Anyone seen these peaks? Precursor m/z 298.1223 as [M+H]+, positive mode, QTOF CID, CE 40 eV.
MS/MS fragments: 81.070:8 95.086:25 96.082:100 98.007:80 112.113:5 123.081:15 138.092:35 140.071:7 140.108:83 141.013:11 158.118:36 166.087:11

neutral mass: 297.1147
formula: C13H19N3O3S
groups: carboxylic acid; urea; piperidine; thiazole
smiles: N(Cc1cscn1)C(=O)N1CCCC(CCC(=O)O)C1
